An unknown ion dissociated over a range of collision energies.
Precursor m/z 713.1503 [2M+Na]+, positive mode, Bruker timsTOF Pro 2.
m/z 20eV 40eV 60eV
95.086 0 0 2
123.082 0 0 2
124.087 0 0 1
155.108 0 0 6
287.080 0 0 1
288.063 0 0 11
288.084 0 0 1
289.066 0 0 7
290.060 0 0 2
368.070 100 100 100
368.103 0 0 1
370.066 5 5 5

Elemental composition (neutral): C15H20ClNO4S
Identify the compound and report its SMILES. COC(=O)C1(NS(=O)(=O)c2cccc(Cl)c2)CCCCCC1
